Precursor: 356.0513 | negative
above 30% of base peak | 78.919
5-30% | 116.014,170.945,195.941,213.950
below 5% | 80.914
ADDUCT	[M-H]-
FORMULA	C15H20BrNO4
FRAGMENTS	213.950 C7H5BrNO2-; 195.941 C7H3BrNO-; 170.945 C6H4BrO-; 78.919 Br-
SMILES	CC(C)Oc1cc(Br)ccc1C(=O)NC(C)C(C)C(=O)O
INSTRUMENT	Bruker timsTOF Pro 2
COLLISION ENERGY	60 eV
CCS	177.8
